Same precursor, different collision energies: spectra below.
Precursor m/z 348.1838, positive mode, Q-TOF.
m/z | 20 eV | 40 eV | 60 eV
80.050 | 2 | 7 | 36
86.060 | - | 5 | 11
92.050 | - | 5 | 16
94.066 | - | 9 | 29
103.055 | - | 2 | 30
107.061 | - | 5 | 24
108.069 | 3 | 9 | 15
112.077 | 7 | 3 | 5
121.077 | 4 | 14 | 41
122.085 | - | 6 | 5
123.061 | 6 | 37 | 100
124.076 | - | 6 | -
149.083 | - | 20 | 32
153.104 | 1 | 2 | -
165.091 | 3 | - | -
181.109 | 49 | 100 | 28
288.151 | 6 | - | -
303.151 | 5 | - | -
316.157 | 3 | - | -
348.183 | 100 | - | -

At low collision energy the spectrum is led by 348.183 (C17H23FN5O2+); at high energy, 123.061 (C8H8F+) takes over.
Ion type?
[M+H]+
Predicted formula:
C17H22FN5O2
Predicted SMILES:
COC1CN(CC(=O)NCc2ccc(C)c(F)c2)CC1c1c[nH]nn1
